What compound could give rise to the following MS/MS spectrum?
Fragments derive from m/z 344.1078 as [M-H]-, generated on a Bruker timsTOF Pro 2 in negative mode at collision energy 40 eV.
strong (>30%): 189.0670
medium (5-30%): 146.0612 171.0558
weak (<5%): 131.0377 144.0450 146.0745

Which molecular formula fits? C17H19N3O3S
Suggested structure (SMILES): CC(C(=O)NC1CCCc2[nH]c(=O)c(C(N)=O)cc21)c1cccs1
